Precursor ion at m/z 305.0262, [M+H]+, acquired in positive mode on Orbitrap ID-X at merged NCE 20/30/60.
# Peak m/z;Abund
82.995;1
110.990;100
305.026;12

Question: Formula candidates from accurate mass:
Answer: C13H15Cl2O2P (+0.8 ppm), C13H9ClN4OS (+1.2 ppm), C10H10ClFN4O2S (-2.6 ppm), C12H14Cl2N2OS (-4.8 ppm); 38 CHNOPSFCl formulas within 5 ppm
Question: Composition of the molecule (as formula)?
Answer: C13H9ClN4OS
Question: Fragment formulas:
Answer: 110.990 C5H3OS+
Question: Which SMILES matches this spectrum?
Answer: Nc1nc(-c2ccc(Cl)cc2)nn1C(=O)c1cccs1
